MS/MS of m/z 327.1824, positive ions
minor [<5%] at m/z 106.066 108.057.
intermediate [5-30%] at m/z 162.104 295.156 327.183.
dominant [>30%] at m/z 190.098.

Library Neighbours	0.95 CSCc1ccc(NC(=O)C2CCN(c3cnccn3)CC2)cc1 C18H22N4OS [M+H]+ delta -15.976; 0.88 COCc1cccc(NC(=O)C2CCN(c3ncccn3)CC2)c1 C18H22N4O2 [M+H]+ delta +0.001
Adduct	[M+H]+
Formula	C18H22N4O2
Fragments	295.156 C17H19N4O+; 190.098 C10H12N3O+; 162.104 C9H12N3+; 106.066 C7H8N+
Smiles	COCc1ccc(NC(=O)C2CCN(c3cnccn3)CC2)cc1
Instrument	Bruker timsTOF Pro 2
Collision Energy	20 eV
Ccs	168.2
